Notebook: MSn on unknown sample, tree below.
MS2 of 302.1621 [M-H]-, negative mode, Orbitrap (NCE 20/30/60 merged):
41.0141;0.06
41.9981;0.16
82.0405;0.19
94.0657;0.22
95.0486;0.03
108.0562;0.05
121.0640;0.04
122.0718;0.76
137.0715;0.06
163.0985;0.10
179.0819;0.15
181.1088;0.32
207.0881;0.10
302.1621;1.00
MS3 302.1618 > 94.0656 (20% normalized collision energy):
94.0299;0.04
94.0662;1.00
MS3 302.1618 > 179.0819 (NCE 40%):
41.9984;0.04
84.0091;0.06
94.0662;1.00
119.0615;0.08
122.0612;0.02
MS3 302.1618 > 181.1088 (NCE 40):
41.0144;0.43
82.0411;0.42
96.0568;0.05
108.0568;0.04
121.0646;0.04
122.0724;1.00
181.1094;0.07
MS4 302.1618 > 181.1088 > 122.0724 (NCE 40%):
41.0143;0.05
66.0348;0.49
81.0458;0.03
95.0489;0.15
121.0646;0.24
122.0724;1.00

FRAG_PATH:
C15H20N5O2- -(C9H12N4O2)-> C6H8N-
C15H20N5O2- -(C6H9N3)-> C9H11N2O2-
C15H20N5O2- -(C7H7NO)-> C8H13N4O- -(C2H5NO)-> C6H8N3-
Give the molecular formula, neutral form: C15H21N5O2
Structure, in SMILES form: Cc1cc(C)c(C(=O)NCC2CCC(c3n[nH]c(C)n3)O2)[nH]1
